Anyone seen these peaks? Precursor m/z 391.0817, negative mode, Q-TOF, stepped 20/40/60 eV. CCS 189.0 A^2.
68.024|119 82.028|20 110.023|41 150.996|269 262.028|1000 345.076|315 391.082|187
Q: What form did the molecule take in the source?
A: [M+HCOO]-
Q: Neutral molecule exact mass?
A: 346.0833
Q: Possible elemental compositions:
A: C16H15ClN4O3 (+0.7 ppm), C13H16ClFN4O4 (-2.6 ppm), C12H8F2N10O (-4.5 ppm), C8H20Cl2N8OS (-6.6 ppm), C15H16F2O7 (-8.4 ppm); 109 CHNOPSFCl formulas within 10 ppm
Q: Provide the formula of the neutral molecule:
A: C16H15ClN4O3
Q: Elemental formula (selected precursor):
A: C17H16ClN4O5-
Q: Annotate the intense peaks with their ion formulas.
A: 345.076 C16H14ClN4O3-; 262.028 C13H9ClNO3-; 150.996 C8H4ClO-; 110.023 C5H4NO2-; 68.024 C2H2N3-
Q: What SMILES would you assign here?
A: O=C(c1cc2cc(Cl)ccc2o1)N1CCC(O)(Cn2ccnn2)C1
Q: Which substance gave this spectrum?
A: 1-(5-chloro-1-benzofuran-2-carbonyl)-3-[(1H-1,2,3-triazol-1-yl)methyl]pyrrolidin-3-ol
